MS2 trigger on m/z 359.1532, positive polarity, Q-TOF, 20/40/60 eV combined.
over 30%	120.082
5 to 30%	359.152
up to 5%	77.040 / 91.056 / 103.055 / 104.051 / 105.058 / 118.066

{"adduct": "[M+H]+", "neutral_mass": "358.1448", "formula": "C20H23ClN2O2", "precursor_ion": "C20H24ClN2O2+", "fragments": "120.082 C8H10N+; 105.058 C7H7N+; 77.040 C6H5+", "smiles": "CN(CC(=O)N1CCC(Oc2ccccc2Cl)CC1)c1ccccc1"}
